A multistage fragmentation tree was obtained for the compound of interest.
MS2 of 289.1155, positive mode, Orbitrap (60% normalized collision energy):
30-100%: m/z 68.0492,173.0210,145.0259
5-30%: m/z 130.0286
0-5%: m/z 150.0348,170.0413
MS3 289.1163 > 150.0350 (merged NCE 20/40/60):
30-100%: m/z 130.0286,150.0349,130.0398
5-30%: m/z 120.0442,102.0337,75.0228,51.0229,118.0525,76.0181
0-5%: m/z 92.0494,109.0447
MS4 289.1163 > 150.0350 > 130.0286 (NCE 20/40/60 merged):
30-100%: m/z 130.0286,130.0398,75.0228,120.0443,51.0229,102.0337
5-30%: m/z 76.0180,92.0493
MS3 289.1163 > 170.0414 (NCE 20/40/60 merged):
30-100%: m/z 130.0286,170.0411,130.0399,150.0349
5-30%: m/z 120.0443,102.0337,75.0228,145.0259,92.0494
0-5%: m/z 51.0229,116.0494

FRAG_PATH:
C13H16F3N2O2+ -(C5H11F2NO)-> C8H5FNO+ -(FH)-> C8H4NO+
C13H16F3N2O2+ -(C5H10FNO)-> C8H6F2NO+
1. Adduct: [M+H]+
2. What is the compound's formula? C13H15F3N2O2
3. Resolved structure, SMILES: COC1CNCC1NC(=O)c1ccccc1C(F)(F)F
